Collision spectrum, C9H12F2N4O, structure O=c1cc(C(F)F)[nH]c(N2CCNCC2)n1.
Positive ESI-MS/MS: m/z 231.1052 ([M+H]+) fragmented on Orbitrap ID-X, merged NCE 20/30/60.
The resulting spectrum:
#1 44.049   134 <C2H6N+>
#2 69.044   87 <C3H5N2+>
#3 70.065   50 <C4H8N+>
#4 120.025   78
#5 140.062   59 <C6H7FN3+>
#6 145.020   146 <C5H3F2N2O+>
#7 146.041   26
#8 171.036   40 <C7H5F2N2O+>
#9 188.063   999 <C7H8F2N3O+>
#10 214.079   59 <C9H10F2N3O+>
#11 231.106   798 <C9H13F2N4O+>
